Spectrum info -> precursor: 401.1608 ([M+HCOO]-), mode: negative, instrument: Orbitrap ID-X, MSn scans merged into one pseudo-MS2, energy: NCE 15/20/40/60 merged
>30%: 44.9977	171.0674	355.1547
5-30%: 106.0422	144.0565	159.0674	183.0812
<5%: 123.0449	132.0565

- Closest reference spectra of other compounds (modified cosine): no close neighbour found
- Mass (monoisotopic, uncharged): 356.1637
- What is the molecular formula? C22H20N4O
- Determine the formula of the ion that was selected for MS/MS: C23H21N4O3-
- Which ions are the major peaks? 355.1547 C22H19N4O-; 183.0812 C13H11O-; 171.0674 C9H7N4-; 159.0674 C8H7N4-; 106.0422 C7H6O-
- How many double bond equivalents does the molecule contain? 15
- Which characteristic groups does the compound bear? aniline nitrogen; benzene ring; pyrimidine
- Structure, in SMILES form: Nc1ccc2ncnc(NCCc3ccc(Oc4ccccc4)cc3)c2c1
